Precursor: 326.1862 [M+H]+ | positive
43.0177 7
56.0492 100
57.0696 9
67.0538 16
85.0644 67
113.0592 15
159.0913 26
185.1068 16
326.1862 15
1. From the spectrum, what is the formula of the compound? C19H23N3O2
2. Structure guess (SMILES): O=C(C1CCOCC1)N1CC(n2c(C3CC3)nc3ccccc32)C1
3. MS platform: Orbitrap ID-X
4. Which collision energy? NCE 45
